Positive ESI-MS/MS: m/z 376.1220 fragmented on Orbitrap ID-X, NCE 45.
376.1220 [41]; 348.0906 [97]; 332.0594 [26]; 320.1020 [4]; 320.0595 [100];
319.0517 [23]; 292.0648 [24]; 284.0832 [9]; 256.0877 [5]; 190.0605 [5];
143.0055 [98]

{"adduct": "[M+H]+", "neutral_mass": "375.1150", "formula": "C19H19ClFN3O2", "smiles": "CCOc1cc2ncnc(NCc3c(F)cccc3Cl)c2cc1OCC"}
